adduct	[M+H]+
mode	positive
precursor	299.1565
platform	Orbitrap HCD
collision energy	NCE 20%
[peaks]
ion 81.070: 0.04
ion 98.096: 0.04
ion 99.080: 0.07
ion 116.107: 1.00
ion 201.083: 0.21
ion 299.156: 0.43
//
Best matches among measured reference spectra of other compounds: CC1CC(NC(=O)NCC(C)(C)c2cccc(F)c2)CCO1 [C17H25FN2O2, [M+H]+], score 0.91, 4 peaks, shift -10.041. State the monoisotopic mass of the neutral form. 298.1493. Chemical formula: C15H20F2N2O2. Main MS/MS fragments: 201.083 C9H11F2N2O+; 116.107 C6H14NO+; 99.080 C6H11O+; 98.096 C6H12N+; 81.070 C6H9+. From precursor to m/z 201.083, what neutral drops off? C6H10O. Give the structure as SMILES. CC1(C)OCCC1NC(=O)NCc1ccc(C(F)F)cc1. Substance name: 1-{[4-(difluoromethyl)phenyl]methyl}-3-(2,2-dimethyloxolan-3-yl)urea.
